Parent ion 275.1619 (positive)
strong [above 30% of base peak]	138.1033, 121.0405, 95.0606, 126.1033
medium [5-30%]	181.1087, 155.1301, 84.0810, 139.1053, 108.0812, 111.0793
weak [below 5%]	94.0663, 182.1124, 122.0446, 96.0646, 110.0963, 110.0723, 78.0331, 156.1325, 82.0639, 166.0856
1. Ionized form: [M+H]+
2. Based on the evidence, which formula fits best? C13H18N6O
3. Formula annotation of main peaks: 181.1087 C8H13N4O+; 138.1033 C7H12N3+; 126.1033 C6H12N3+; 121.0405 C6H5N2O+; 95.0606 C5H7N2+
4. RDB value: 8
5. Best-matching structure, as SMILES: CC(C)c1nnc(CNC(=O)Nc2ccncc2)n1C
6. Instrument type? Bruker timsTOF Pro 2
7. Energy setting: 40 eV
8. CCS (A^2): 170.3
